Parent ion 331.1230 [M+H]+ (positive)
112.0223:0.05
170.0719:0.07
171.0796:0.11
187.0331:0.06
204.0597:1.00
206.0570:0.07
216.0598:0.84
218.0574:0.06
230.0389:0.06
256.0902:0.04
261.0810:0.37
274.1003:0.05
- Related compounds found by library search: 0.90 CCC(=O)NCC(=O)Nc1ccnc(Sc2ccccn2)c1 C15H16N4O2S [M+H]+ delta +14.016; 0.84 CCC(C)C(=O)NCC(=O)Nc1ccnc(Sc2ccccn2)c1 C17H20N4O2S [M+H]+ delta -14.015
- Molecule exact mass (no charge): 330.1150
- Which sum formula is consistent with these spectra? C16H18N4O2S
- Substructures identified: amide, pyridine
- Give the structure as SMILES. CCCC(=O)NCC(=O)Nc1ccnc(Sc2ccccn2)c1
- Which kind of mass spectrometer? Bruker timsTOF Pro 2
- Energy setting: 40 eV
- Collision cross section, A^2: 181.7
